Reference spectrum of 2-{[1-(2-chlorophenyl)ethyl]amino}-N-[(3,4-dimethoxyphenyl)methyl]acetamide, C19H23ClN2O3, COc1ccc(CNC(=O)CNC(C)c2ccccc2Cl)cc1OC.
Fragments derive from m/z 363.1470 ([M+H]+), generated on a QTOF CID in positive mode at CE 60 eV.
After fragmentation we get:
strong (>30%): 103.055 [C8H7+] 107.050 [C7H7O+] 139.031 [C8H8Cl+] 151.076 [C9H11O2+]
medium (5-30%): 77.040 [C6H5+] 90.046 [C7H6+] 91.055 [C7H7+] 106.041 135.045 [C8H7O2+]
weak (<5%): 79.055 [C6H7+] 80.062 [C6H8+] 102.047 [C8H6+] 105.034 [C7H5O+] 118.042
CCS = 187.5
